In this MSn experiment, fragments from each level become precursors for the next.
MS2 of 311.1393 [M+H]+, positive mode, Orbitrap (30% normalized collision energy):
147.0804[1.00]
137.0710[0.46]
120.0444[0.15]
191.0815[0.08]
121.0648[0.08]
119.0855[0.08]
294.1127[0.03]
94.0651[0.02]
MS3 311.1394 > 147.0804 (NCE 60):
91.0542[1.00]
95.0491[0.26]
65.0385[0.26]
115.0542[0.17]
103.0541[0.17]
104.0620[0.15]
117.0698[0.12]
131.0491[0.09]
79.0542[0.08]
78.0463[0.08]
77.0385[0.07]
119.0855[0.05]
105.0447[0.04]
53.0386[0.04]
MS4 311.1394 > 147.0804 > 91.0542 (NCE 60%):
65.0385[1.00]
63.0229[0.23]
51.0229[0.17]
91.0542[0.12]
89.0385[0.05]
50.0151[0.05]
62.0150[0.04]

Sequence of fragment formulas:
C18H19N2O3+ -(C8H8N2O2)-> C10H11O+ -(C3H4O)-> C7H7+
Which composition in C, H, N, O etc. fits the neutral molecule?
C18H18N2O3
Structure, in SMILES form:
Cc1ccc2c(c1)CCC(C(=O)Nc1ccc(C(N)=O)cc1)O2
